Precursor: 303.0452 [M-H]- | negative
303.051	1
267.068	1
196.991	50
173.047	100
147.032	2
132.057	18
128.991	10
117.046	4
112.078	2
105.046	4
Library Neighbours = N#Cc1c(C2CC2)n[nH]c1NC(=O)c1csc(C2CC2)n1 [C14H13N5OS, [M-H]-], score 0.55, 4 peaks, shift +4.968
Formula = C14H10ClFN4O
Groups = amide, benzene ring, pyridine, aryl fluoride, aryl chloride
Smiles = Cc1ccn2c(NC(=O)c3cc(F)ccc3Cl)nnc2c1
Instrument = Bruker timsTOF Pro 2
Collision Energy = 40 eV
Ccs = 178.9
